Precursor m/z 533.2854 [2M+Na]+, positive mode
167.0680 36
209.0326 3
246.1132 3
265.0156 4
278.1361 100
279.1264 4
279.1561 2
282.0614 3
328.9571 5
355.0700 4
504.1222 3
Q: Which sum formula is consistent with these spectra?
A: C13H21NO4
Q: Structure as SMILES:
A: C1CCC1(CC(=O)N1CCCCC1C(=O)O)OC
Q: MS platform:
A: Bruker timsTOF Pro 2
Q: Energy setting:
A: stepped 20/40/60 eV
Q: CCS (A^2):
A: 220.3
